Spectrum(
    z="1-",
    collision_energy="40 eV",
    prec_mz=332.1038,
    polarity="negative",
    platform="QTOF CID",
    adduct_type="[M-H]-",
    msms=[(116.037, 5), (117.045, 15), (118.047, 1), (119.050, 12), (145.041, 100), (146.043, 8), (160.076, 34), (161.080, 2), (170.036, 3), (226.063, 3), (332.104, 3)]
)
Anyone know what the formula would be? C19H15N3O3
SMILES: CC(NC(=O)c1n[nH]c2ccccc2c1=O)c1cc2ccccc2o1
